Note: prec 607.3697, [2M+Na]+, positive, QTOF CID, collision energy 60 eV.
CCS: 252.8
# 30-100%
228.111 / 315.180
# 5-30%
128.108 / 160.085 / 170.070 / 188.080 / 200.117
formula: C15H24N4O2
precursor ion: C30H48N8NaO4+
smiles: CC(C)(C(=O)Nc1cc2n(n1)CCCC2)N1CCOCC1
